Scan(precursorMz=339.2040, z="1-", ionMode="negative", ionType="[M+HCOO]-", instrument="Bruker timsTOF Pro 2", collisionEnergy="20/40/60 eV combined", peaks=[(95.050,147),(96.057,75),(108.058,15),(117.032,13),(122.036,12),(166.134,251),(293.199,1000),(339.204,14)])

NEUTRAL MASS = 294.2056
PRECURSOR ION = C16H27N4O4-
FRAGMENTS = 293.199 C15H25N4O2-; 166.134 C9H16N3-; 95.050 C6H7O-
NEUTRAL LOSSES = CH2O2 (formic acid from the adduct) to 293.199
FORMULA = C15H26N4O2
RDBE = 5
GROUPS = urea; pyrazole
SMILES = Cc1c(NC(=O)NC2(C)CCOC2)cnn1CCC(C)C
